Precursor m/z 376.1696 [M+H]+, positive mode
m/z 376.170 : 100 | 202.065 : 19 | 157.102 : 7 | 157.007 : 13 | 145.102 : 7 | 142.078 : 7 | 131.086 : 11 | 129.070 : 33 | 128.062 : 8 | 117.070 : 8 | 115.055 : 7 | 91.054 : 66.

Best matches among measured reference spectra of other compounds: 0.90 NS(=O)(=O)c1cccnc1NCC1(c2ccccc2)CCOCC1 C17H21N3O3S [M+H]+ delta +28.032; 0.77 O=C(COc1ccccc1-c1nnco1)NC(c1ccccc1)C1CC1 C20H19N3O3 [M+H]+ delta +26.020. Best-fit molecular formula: C19H25N3O3S. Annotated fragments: 157.007 C5H5N2O2S+, 131.086 C10H11+, 129.070 C10H9+, 117.070 C9H9+, 91.054 C7H7+. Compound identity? N,N-dimethyl-6-{[(4-phenyloxan-4-yl)methyl]amino}pyridine-3-sulfonamide. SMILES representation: CN(C)S(=O)(=O)c1ccc(NCC2(c3ccccc3)CCOCC2)nc1. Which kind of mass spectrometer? Bruker timsTOF Pro 2. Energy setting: stepped 20/40/60 eV. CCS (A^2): 188.9.
